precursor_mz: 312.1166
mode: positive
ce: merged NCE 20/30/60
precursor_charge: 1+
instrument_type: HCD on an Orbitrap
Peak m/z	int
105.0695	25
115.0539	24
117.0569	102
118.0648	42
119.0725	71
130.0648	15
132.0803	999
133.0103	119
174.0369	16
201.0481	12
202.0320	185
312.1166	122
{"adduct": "[M+H]+", "formula": "C17H17N3OS", "precursor_ion": "C17H18N3OS+", "fragments": "132.0803 C9H10N+; 119.0725 C8H9N+; 117.0569 C8H7N+", "groups": "amide, aniline nitrogen, nitrile, benzene ring, thiophene", "smiles": "Cc1sc(NC(=O)CN2CCc3ccccc32)c(C#N)c1C"}
